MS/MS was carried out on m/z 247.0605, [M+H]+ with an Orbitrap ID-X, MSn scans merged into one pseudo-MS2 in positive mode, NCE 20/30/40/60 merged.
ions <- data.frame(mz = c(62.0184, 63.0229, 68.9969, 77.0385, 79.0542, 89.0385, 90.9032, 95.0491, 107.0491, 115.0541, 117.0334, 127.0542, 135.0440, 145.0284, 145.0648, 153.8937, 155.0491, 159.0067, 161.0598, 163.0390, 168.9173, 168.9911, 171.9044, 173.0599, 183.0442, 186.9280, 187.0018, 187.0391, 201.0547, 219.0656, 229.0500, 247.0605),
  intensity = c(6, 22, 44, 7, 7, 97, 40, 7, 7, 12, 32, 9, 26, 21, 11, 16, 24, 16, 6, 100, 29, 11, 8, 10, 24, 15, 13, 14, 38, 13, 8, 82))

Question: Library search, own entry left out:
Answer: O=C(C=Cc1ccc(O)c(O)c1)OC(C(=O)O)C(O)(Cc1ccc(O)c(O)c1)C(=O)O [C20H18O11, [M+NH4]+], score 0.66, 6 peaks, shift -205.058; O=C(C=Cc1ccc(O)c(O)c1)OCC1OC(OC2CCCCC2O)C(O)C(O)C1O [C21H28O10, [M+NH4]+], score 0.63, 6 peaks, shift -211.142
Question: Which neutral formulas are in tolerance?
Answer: C6H16ClN2O4P (-1.6 ppm), C13H10O5 (+1.6 ppm), C7H16Cl2N2O3 (-2.3 ppm); 12 CHNOPSFCl formulas within 5 ppm
Question: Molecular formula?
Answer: C13H10O5
Question: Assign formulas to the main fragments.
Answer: 201.0547 C12H9O3+; 183.0442 C12H7O2+; 135.0440 C8H7O2+; 117.0334 C8H5O+; 89.0385 C7H5+
Question: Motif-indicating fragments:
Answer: 77.0385 = phenyl
Question: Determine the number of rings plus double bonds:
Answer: 9
Question: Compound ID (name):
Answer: hispidin
Question: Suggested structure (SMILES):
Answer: O=c1cc(O)cc(C=Cc2ccc(O)c(O)c2)o1
Question: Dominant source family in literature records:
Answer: Hymenochaetaceae
